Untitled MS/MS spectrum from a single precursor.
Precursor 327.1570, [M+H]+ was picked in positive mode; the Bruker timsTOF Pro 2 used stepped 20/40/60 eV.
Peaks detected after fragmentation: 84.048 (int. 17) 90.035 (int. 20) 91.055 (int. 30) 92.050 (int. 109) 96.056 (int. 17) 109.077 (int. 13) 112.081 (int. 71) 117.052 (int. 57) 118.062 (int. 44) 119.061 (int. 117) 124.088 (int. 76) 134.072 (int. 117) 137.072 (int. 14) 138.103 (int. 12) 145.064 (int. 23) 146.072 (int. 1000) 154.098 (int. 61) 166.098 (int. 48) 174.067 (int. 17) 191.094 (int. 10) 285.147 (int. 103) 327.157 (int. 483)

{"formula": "C16H18N6O2", "smiles": "n1cc2cc(C)cnc2n1Cc1nc(C2CC(=O)N(CC)C2)no1"}
